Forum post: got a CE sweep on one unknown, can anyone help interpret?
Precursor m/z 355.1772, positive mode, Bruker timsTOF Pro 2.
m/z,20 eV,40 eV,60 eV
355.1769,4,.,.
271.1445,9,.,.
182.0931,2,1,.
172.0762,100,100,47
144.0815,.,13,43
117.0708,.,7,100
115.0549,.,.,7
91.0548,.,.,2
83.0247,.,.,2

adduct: [M+H]+
fragments: 172.0762 C11H10NO+; 144.0815 C10H10N+
formula: C19H22N4O3
smiles: COC1CC(c2nnc(C)o2)N(C(=O)c2cc3c(C)c(C)ccc3[nH]2)C1
